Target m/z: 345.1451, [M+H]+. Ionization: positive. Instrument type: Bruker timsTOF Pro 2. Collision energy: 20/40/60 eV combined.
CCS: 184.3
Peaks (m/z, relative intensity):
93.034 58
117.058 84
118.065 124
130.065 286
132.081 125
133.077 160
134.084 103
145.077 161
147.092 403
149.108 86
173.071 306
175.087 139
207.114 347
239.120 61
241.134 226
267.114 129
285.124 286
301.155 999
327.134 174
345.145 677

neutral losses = H2O (water) to 327.134, CO2 (carbon dioxide) to 301.155
formula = C18H20N2O5
smiles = COCC(=O)N1CCc2c(NC(=O)C3(C(=O)O)CC=CC3)cccc21
name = 1-{[1-(2-methoxyacetyl)-2,3-dihydro-1H-indol-4-yl]carbamoyl}cyclopent-3-ene-1-carboxylic acid
